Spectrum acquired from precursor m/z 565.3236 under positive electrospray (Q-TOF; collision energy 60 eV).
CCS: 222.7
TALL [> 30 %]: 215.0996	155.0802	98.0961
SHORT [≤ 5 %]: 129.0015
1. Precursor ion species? [2M+H]+
2. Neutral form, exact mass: 282.1580
3. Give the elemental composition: C14H22N2O4
4. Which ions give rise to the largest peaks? 155.0802 C7H11N2O2+, 98.0961 C6H12N+
5. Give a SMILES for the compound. O=C(O)CCN(C)C(=O)C1CC(=O)N(C2CCCC2)C1
6. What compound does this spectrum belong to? 3-[1-(1-cyclopentyl-5-oxopyrrolidin-3-yl)-N-methylformamido]propanoic acid
